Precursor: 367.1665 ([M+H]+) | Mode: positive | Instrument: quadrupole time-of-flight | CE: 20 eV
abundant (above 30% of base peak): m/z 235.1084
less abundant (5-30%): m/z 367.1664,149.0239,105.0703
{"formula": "C21H22N2O4", "fragments": "235.1084 C12H15N2O3+, 149.0239 C8H5O3+, 105.0703 C8H9+", "rdbe": "12", "smiles": "c1cc(C(=O)N2CCN(C(=O)Cc3ccccc3C)CC2)ccc1C(=O)O", "name": "4-{4-[2-(2-methylphenyl)acetyl]piperazine-1-carbonyl}benzoic acid"}
